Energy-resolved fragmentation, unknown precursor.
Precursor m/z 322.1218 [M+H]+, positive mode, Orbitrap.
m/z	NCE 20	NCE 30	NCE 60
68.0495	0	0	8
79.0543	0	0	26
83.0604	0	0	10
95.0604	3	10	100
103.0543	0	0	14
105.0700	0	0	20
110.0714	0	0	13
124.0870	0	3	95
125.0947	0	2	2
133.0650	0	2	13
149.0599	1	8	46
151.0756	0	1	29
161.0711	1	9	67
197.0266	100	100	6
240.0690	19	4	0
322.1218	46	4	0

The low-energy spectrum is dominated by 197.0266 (C9H9O3S+), the high-energy spectrum by 95.0604 (C5H7N2+).
Q: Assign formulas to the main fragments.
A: 240.0690 C11H14NO3S+; 197.0266 C9H9O3S+; 133.0650 C9H9O+; 124.0870 C6H10N3+; 110.0714 C5H8N3+; 105.0700 C8H9+; 103.0543 C8H7+; 95.0604 C5H7N2+
Q: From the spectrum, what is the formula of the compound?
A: C15H19N3O3S
Q: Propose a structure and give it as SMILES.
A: c1c(S(=O)(=O)N(C)Cc2cnn(C)c2)ccc2c1CC(C)O2
